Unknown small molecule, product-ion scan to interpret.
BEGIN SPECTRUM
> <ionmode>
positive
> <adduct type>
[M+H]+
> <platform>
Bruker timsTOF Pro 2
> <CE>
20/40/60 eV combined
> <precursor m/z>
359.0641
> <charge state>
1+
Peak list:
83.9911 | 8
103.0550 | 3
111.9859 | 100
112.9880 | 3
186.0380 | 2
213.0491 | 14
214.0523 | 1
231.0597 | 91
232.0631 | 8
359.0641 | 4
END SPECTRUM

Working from [M+H]+: M = 359.0641 - 1.0073 = 358.0568 Da.
Taking C16H14N4O2S2 from the 153 candidates at 10 ppm (+2.8 ppm error, RDBE 12).
Fragments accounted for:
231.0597 C12H11N2OS+, loss of C4H4N2OS
213.0491 C12H9N2S+, loss of C4H6N2O2S
111.9859 C4H2NOS+, loss of C12H13N3OS
83.9911 C3H2NS+, loss of C13H13N3O2S
The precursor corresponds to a C16H14N4O2S2 species with structure O=C(NCC(NC(=O)c1cscn1)c1ccccc1)c1cscn1.
